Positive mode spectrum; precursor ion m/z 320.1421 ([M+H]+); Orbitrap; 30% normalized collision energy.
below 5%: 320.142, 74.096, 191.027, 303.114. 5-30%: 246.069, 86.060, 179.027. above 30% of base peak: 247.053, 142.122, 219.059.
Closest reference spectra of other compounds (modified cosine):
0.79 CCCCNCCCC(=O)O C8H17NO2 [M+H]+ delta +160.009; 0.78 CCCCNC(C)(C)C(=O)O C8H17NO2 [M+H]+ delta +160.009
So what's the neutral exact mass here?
319.1354
Provide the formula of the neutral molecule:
C16H21N3O2S
Structure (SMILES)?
CCC(C)NC(=O)CCCn1nc(-c2cccs2)ccc1=O
